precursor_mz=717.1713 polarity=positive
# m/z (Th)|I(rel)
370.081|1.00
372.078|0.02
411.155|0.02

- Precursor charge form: [2M+Na]+
- Exact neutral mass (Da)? 347.0915
- Determine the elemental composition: C14H16F3N3O2S
- MS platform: Bruker timsTOF Pro 2
- Collision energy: 20/40/60 eV combined
- Collision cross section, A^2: 242.5
